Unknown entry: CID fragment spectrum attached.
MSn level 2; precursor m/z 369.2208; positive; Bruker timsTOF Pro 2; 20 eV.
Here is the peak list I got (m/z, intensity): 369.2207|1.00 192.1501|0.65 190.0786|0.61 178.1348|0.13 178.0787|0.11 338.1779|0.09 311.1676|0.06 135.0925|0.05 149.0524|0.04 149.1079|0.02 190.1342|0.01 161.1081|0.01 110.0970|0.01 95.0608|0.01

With [M+H]+ as the ion type, we get M = 369.2208 - 1.0073 = 368.2135.
Formula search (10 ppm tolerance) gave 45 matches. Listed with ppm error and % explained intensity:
C17H26F2N6O -0.3 ppm, 100%
C27H28O -1.3 ppm, 84%
C20H25FN6 +2.9 ppm, 100%
C17H29FN6S -6.3 ppm, 92%
Tie-break: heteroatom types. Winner C20H25FN6 (+2.9 ppm, RDBE 11); runner-up C17H26F2N6O needs more element kinds.
Peak-by-peak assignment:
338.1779 C19H21FN5+, loss of methylamine (CH5N)
311.1676 C18H20FN4+, loss of C2H6N2
192.1501 C11H18N3+, loss of C9H8FN3
190.0786 C10H9FN3+, loss of C10H17N3
178.1348 C10H16N3+, loss of C10H10FN3
178.0787 C9H9FN3+, loss of C11H17N3
135.0925 C8H11N2+, loss of C12H15FN4
Fragment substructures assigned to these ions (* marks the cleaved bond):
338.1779 *CCCC(CN(C)c1ncnc2c(F)cccc12)C(*)c1cnn(C)c1
192.1501 *CC1CCCN(C)C1c1cnn(C)c1
190.0786 *CN(C)c1ncnc2c(F)cccc12
178.1348 *C1CCCN(C)C1c1cnn(C)c1
Identification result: 8-fluoro-N-methyl-N-{[(2R,3S)-1-methyl-2-(1-methyl-1H-pyrazol-4-yl)piperidin-3-yl]methyl}quinazolin-4-amine (C20H25FN6) with SMILES CN1CCCC(CN(C)c2ncnc3c(F)cccc23)C1c1cnn(C)c1.
